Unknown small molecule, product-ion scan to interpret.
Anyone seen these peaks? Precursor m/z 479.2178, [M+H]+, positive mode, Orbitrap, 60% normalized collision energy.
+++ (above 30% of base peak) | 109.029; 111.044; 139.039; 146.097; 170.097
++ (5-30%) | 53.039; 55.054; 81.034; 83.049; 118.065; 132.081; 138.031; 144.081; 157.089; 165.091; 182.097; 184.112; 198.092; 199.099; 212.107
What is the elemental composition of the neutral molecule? C27H30N2O6
Annotation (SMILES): COc1ccc(CCNC(=O)COc2coc(CN3c4ccccc4CC3C)cc2=O)cc1OC
